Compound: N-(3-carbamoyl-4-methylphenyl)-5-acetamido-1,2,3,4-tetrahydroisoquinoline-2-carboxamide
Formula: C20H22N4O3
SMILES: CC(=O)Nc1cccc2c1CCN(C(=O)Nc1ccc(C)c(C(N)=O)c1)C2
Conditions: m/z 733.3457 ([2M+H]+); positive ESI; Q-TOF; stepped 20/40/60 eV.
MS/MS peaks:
ProductMz: 132.0819, 160.0399, 174.0923, 189.1029, 191.1181, 213.1001, 217.0973, 350.1502, 367.1765, 733.3477
Int.: 2.5, 19.6, 8.2, 5.7, 13.5, 4.6, 18.6, 100.0, 72.7, 4.5
annotation: C9H10N+, C9H6NO2+, C11H12NO+, C11H13N2O+, C11H15N2O+, -, C12H13N2O2+, C20H20N3O3+, C20H23N4O3+, -
